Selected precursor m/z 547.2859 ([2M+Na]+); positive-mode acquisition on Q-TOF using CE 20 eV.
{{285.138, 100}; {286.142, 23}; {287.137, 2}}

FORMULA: C15H19FN2O
